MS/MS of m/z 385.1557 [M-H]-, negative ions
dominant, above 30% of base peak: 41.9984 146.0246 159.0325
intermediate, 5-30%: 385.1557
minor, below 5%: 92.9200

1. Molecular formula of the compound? C24H22N2O3
2. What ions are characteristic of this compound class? 41.9984 = cyanate
3. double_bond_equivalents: 15
4. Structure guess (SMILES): CC(C)CC(C(=O)Nc1ccc2ccccc2c1)N1C(=O)c2ccccc2C1=O
5. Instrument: Orbitrap ID-X, MSn scans merged into one pseudo-MS2
6. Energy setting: NCE 20/40/45/60 merged
